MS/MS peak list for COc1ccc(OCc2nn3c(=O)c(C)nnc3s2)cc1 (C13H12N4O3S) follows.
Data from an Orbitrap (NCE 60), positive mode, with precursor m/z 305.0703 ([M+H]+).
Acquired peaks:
42.0336:21 45.9869:4 57.9868:100 58.9946:3 69.0079:41 69.9868:2 72.9976:13 84.9976:4 109.0280:34 114.0117:2 124.0515:40 127.0194:6 154.0304:5 182.0254:18
